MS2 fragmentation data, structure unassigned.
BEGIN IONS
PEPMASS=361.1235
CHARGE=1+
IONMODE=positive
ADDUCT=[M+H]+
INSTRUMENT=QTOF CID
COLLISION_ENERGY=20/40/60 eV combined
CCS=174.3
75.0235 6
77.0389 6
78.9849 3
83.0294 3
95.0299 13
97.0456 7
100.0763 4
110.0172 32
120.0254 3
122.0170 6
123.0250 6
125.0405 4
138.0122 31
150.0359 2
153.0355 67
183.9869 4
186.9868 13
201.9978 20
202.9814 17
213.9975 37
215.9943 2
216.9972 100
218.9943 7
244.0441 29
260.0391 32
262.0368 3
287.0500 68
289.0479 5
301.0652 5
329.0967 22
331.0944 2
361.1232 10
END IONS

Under [M+H]+, neutral M equals 361.1235 - 1.0073 = 360.1162 Da.
How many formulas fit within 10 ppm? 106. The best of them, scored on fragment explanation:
C15H21FN2O5S +2.0 ppm, 97%
C17H18FN4O2P +3.0 ppm, 97%
C11H20N8O2S2 +3.2 ppm, 92%
Product-ion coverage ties C15H21FN2O5S with C17H18FN4O2P; formula assigned as C15H21FN2O5S (+2.0 ppm, RDBE 6).
Going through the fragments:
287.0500 C11H12FN2O4S+, loss of C4H10O
260.0391 C10H11FNO4S+, loss of C5H11NO
216.9972 C8H6FO4S+, loss of C7H16N2O
213.9975 C8H5FNO3S+, loss of C7H17NO2
153.0355 C8H6FO2+, loss of C7H16N2O3S
138.0122 C7H3FO2+, loss of C8H19N2O3S
110.0172 C6H3FO+, loss of C9H19N2O4S
The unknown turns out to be methyl 2-[ethyl({[(propan-2-yl)carbamoyl]methyl})sulfamoyl]-6-fluorobenzoate; its formula is C15H21FN2O5S and its SMILES is CCN(CC(=O)NC(C)C)S(=O)(=O)c1cccc(F)c1C(=O)OC.
